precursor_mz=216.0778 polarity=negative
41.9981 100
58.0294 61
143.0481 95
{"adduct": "[M-H]-", "formula": "C11H11N3O2", "rdbe": "8", "smiles": "CCNc1ncnc2cc(C(=O)O)ccc12", "instrument": "Orbitrap ID-X", "collision_energy": "NCE 60%"}
